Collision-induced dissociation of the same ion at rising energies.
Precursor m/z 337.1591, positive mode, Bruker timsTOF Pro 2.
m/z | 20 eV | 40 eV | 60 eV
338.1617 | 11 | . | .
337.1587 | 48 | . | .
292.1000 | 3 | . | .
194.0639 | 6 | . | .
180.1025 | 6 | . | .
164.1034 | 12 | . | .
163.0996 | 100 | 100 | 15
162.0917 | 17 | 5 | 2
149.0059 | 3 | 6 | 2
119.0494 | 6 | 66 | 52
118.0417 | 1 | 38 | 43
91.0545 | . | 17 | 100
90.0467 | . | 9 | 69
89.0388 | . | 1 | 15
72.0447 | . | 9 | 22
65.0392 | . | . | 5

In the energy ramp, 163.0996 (C10H13NO+) starts as the base peak and 91.0545 (C7H7+) ends as it.
Name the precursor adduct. [M+H]+
Annotate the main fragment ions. 163.0996 C10H13NO+; 162.0917 C10H12NO+; 119.0494 C8H7O+; 118.0417 C8H6O+; 91.0545 C7H7+; 90.0467 C7H6+; 89.0388 C7H5+; 72.0447 C3H6NO+
What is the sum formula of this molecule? C17H24N2O3S
Canonical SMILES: CN(C)C(=O)c1cccc(CS(=O)CC(=O)NC2CCCC2)c1
